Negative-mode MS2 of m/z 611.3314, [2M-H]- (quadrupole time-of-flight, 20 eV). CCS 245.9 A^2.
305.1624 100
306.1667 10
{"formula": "C15H22N4O3", "precursor_ion": "C30H43N8O6-", "fragments": "305.1624 C15H21N4O3-"}
